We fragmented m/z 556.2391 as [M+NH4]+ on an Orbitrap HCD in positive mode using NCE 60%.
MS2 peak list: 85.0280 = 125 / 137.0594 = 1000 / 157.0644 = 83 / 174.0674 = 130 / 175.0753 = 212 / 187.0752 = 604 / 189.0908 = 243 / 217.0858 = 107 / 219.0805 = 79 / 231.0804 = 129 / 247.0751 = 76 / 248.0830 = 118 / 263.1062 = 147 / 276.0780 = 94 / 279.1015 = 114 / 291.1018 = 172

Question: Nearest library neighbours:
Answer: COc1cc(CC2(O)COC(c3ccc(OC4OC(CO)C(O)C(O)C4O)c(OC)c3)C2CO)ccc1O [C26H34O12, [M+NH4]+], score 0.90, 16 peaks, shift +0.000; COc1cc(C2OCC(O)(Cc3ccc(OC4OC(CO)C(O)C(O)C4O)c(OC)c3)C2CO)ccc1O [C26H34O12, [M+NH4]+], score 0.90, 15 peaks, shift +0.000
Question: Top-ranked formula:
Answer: C26H34O12
Question: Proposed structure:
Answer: c1(O)cc2c(cc1OC)CC(O)(CO)C(CO)C2c1ccc(OC2OC(CO)C(O)C(O)C2O)c(OC)c1
Question: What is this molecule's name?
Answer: (+)-Cycloolivil glucoside
Question: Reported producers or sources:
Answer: Stereospermum cylindricum
